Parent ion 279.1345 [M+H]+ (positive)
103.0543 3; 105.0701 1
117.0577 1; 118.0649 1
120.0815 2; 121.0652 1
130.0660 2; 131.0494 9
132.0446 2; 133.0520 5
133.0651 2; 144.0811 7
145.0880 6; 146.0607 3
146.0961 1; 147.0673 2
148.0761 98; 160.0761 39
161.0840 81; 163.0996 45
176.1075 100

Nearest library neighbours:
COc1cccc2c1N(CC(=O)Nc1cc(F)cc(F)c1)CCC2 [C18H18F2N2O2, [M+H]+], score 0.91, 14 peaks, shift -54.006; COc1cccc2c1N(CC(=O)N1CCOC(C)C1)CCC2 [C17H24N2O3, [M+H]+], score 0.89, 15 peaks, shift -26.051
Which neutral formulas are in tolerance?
C14H18N2O4 (+2.0 ppm), C15H14N6 (-2.8 ppm), C12H23O5P (-3.9 ppm), C12H15FN6O (-6.9 ppm), C13H21F2O2P (+9.0 ppm); 19 CHNOPSFCl formulas within 10 ppm
Empirical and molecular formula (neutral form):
C14H18N2O4
Elemental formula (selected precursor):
C14H19N2O4+
Q: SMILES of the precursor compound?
COc1cccc2c1N(CC(=O)NCC(=O)O)CCC2
MS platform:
Bruker timsTOF Pro 2
Energy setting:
40 eV
CCS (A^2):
162.5
